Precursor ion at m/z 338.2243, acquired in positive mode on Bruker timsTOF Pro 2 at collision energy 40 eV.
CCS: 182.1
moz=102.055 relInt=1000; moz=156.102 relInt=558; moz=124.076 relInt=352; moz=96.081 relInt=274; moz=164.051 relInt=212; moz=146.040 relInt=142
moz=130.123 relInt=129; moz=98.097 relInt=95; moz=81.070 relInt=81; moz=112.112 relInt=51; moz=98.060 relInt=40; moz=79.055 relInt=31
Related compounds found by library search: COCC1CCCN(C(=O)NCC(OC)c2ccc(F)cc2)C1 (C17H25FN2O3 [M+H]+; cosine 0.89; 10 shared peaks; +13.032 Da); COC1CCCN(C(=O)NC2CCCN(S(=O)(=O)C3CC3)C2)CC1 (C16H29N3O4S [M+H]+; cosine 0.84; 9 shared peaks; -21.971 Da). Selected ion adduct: [M+H]+. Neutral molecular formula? C18H28FN3O2. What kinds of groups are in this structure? methoxy; tertiary amine; urea; benzene ring; piperidine; aryl fluoride. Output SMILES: COCC1CCCN(C(=O)NCC(c2ccc(F)cc2)N(C)C)C1.
